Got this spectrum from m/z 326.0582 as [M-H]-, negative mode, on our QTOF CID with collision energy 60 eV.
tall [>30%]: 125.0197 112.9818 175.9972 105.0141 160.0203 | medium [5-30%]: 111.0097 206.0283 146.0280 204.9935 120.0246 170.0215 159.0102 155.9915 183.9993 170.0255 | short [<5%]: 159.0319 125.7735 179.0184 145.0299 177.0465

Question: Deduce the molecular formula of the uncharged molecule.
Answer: C14H12F3N3OS
Question: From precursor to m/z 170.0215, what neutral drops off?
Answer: C6H8N2OS
Question: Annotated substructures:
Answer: amide; benzene ring; aryl fluoride
Question: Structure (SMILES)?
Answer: O=C(NCc1nnc(C2CC2)s1)c1ccc(C(F)F)c(F)c1
